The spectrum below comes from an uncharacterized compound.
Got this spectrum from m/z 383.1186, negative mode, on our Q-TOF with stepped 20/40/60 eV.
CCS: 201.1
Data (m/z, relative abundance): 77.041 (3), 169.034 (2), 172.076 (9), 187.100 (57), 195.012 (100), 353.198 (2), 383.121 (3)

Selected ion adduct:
[M-H]-
Give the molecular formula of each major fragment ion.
195.012 C9H7O3S-, 187.100 C10H11N4-
What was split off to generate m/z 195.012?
C10H12N4
So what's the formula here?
C19H20N4O3S
Degree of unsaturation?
12
Key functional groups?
amide; sulfone; benzene ring
Suggested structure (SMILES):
CCS(=O)(=O)c1ccccc1C(=O)Nc1cccc(-c2nnc(C)n2C)c1
